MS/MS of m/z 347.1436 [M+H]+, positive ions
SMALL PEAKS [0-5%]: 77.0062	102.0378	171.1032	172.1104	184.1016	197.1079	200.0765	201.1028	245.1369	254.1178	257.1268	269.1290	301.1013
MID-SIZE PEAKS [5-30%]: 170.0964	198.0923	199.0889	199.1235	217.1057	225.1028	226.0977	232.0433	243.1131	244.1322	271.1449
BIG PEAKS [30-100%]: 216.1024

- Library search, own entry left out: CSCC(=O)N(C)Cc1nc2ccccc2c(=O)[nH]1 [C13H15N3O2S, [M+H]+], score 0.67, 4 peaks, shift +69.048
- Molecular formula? C18H22N2O3S
- Calculated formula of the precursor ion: C18H23N2O3S+
- Label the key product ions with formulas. 271.1449 C16H19N2O2+; 243.1131 C14H15N2O2+; 225.1028 C14H13N2O+; 216.1024 C13H14NO2+; 199.1235 C13H15N2+; 198.0923 C13H12NO+; 172.1104 C12H14N+; 170.0964 C12H12N+
- Which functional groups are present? ester, benzene ring, pyridine
- What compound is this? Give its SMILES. CCOC(=O)c1cnc2c(C)cc(C)cc2c1N1CCS(=O)CC1
- MS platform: Bruker timsTOF Pro 2
- CE: 40 eV
- Collision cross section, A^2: 183.1
